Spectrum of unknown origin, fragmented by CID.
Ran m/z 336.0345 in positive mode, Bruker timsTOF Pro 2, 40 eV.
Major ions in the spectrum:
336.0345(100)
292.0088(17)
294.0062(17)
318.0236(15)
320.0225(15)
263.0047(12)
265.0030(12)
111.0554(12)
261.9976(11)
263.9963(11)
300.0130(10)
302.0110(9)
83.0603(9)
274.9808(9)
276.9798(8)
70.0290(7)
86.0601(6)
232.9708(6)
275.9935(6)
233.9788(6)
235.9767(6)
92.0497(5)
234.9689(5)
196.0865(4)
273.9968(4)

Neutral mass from [M+H]+: 336.0345 - 1.0073 = 335.0272 Da.
The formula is C14H14BrN3O2 (+0.8 ppm, RDBE 9).
With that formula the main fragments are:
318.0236 C14H13BrN3O+, loss of water (H2O)
300.0130 C14H11BrN3+, loss of two waters (H4O2)
292.0088 C12H11BrN3O+, loss of C2H4O
274.9808 C12H8BrN2O+, loss of C2H7NO
261.9976 C11H9BrN3+, loss of C3H6O2 (methyl acetate or propionic acid)
233.9788 C10H7BrN2+, loss of C4H8NO2
232.9708 C10H6BrN2+, loss of C4H9NO2
86.0601 C4H8NO+, loss of C10H7BrN2O
70.0290 C3H4NO+, loss of C11H11BrN2O
Formula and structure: C14H14BrN3O2; OC1CN(c2ccnc(-c3ccc(Br)cc3)n2)CC1O
